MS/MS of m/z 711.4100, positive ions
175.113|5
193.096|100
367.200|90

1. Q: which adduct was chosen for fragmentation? [2M+Na]+
2. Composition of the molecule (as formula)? C20H28N2O3
3. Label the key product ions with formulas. 367.200 C20H28N2NaO3+, 193.096 C8H14N2NaO2+, 175.113 C12H15O+
4. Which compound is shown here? N-[1-(4-methoxyphenyl)cyclopentyl]-3-[(2-methylcyclopropyl)formamido]propanamide
5. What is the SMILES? COc1ccc(C2(NC(=O)CCNC(=O)C3CC3C)CCCC2)cc1
6. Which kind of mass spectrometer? Bruker timsTOF Pro 2
7. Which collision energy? 60 eV
8. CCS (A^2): 257.0
